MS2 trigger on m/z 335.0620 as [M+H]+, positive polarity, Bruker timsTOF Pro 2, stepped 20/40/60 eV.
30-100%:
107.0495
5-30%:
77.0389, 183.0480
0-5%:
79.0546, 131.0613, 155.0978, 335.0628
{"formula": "C16H15ClN2O2S", "smiles": "CCS(=O)(=O)c1ccc(CNc2c(Cl)cccc2C#N)cc1"}
